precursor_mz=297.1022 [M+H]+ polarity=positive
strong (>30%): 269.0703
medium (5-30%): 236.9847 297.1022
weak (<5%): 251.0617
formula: C12H16N4O3S
neutral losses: C2H4 (ethylene) to 269.0703
smiles: CCOC(=O)c1ncn2nc(NCC3CCCO3)sc12
instrument: Orbitrap ID-X
collision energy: NCE 20%
